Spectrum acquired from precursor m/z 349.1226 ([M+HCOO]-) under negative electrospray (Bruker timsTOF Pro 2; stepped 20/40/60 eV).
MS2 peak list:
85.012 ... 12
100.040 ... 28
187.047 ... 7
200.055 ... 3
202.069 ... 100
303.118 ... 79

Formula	C16H20N2O2S
Smiles	Cc1ccc(-c2nc(C)sc2CC(=O)NC(C)CO)cc1
Name	N-(1-hydroxypropan-2-yl)-2-[2-methyl-4-(4-methylphenyl)-1,3-thiazol-5-yl]acetamide
